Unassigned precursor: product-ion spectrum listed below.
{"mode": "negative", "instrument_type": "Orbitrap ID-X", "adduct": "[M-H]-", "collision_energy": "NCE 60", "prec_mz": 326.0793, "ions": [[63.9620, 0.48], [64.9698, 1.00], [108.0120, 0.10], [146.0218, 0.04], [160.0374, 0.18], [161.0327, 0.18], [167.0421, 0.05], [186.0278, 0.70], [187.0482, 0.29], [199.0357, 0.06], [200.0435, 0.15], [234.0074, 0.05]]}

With [M-H]- as the ion type, we get M = 326.0793 + 1.0073 = 327.0866.
Of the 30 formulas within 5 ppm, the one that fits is C11H16F3N3O3S (+0.4 ppm, RDBE 4).
Fragment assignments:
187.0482 C8H6F3N2-, loss of C3H9NO3S
161.0327 C6H4F3N2-, loss of C5H11NO3S
160.0374 C7H5F3N-, loss of C4H10N2O3S
64.9698 HO2S-, loss of C11H14F3N3O
63.9620 O2S-, loss of C11H15F3N3O
Observed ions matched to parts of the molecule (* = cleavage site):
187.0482 *CCNc1nc(C(F)(F)F)ccc1*
161.0327 *Nc1nc(C(F)(F)F)ccc1*
Output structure CCNS(=O)(=O)c1ccc(C(F)(F)F)nc1NCCOC, formula C11H16F3N3O3S.
